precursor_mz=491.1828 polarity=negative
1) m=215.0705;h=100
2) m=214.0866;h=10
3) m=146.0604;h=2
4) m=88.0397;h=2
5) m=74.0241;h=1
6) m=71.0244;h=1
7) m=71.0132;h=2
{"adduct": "[M-H]-", "candidate_formulas": "C27H28N2O7 (+0.9 ppm), C19H38ClO10P (+2.0 ppm), C30H27F3O3 (-2.3 ppm), C25H33O8P (-2.5 ppm), C25H33FN2O3S2 (-3.2 ppm); 167 CHNOPSFCl formulas within 5 ppm", "formula": "C27H28N2O7", "fragments": "215.0705 C13H11O3-, 214.0866 C13H12NO2-", "smiles": "C(CC(=O)O)NC(=O)C(Cc1ccccc1)NC(=O)COc1ccc2c3c(c(=O)oc2c1C)CCC3", "name": "EiM07-17364", "instrument": "Orbitrap ID-X", "collision_energy": "NCE 60"}
